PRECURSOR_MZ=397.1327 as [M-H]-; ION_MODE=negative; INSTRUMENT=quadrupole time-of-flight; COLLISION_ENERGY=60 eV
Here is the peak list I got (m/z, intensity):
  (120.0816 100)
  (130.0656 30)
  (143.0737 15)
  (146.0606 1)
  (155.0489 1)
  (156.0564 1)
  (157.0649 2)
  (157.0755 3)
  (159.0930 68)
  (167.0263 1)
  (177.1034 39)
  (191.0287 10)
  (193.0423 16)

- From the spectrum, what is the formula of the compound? C22H23ClN2O3
- Inferred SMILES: Cc1cccc(C)c1NC(=O)CNC(=O)C1CC12CCOc1ccc(Cl)cc12
